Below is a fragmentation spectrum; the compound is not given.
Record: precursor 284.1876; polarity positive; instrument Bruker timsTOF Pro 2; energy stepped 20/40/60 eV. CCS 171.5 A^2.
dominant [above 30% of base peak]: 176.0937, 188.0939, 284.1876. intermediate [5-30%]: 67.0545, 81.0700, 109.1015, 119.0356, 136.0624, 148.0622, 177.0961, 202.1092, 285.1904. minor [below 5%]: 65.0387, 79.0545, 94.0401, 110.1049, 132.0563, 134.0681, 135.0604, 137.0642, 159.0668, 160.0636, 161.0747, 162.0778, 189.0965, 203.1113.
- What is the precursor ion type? [M+H]+
- Identify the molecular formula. C16H21N5
- Which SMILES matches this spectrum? c1nc(NC2CC23CCCCC3)c2ncn(C3CC3)c2n1
